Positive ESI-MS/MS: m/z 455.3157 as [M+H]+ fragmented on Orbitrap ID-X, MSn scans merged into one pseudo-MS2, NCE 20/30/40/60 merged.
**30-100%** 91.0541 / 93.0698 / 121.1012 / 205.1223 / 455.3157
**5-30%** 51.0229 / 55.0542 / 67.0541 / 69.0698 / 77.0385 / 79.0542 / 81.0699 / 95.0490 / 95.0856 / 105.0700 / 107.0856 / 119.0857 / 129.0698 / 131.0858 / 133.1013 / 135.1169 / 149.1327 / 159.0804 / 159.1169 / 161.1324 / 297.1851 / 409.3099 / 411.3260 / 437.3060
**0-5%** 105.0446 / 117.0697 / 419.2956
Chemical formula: C29H42O4. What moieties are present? carboxylic acid, ketone, steroid-type tetracycle. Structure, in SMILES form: C12CCC3=C(C(=O)CC4(C)C3CCC4C(C)CCC(=C)C(C)C(=O)O)C1(C)CCC(=O)C2C. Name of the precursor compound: Antcin A. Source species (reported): Taiwanofungus camphoratus.
